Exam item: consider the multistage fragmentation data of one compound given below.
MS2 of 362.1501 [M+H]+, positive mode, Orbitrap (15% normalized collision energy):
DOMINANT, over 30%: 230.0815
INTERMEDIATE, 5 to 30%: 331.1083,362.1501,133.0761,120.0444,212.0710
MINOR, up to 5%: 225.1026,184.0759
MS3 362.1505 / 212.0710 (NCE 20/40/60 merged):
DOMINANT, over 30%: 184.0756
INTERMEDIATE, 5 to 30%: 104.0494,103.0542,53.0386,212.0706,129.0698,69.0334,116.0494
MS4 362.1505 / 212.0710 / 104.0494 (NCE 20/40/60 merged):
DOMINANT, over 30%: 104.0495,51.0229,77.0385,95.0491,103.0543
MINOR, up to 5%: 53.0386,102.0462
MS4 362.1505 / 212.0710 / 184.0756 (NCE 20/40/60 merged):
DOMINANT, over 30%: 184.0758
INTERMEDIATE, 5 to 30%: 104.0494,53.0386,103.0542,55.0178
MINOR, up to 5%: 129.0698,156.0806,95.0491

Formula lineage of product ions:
C21H20N3O3+, minus C8H10N2O gives C13H10NO2+, minus C6H4O2 gives C7H6N+
C21H20N3O3+, minus C8H10N2O gives C13H10NO2+, minus CO gives C12H10NO+
{"formula": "C21H19N3O3", "smiles": "C1(c2oc(-c3ccccc3)nc2C(=O)Nc2cccc(C(=O)NC)c2)CC1"}
